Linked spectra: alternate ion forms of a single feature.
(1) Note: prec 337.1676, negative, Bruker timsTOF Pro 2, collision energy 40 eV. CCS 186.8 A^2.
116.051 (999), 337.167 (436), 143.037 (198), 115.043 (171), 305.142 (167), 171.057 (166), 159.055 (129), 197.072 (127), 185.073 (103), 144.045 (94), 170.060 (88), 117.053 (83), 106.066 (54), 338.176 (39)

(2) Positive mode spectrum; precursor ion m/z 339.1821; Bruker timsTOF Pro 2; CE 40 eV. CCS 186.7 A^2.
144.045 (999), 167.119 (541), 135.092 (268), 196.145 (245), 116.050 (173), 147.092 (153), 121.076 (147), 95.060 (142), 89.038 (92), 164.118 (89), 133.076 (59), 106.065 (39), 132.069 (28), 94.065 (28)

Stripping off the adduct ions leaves 338.1749 from 337.1676 as [M-H]-; 338.1748 from 339.1821 as [M+H]+.
formula: C19H22N4O2
fragments: from the [M-H]- precursor, 305.142 C18H17N4O-; 171.057 C10H7N2O-; 159.055 C9H7N2O-; 116.051 C8H6N-; 115.043 C8H5N-
smiles: COCC1CN(C(=O)c2cc3ccccc3[nH]2)CC1c1cnn(C)c1
